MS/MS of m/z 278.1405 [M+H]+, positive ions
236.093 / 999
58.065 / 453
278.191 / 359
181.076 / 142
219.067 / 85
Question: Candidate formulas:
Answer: C16H15N5 (+1.7 ppm), C8H16F5N5 (+2.3 ppm), C15H20ClN3 (-4.9 ppm); 7 CHNOPSFCl formulas within 5 ppm
Question: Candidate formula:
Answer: C16H15N5
Question: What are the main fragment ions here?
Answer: 236.093 C13H10N5+; 219.067 C13H7N4+
Question: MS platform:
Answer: Orbitrap ID-X
Question: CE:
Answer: NCE 45%
